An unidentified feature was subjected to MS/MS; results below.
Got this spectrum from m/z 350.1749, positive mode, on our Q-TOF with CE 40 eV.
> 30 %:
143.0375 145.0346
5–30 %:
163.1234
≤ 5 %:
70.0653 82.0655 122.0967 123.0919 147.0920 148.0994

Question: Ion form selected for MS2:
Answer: [M+H]+
Question: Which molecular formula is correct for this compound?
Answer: C17H24ClN5O
Question: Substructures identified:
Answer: amide; pyrrolidine; pyrazole; aryl chloride
Question: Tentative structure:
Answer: Cc1nn(CC(=O)N2CCCC2c2c(C)nn(C)c2C)c(C)c1Cl
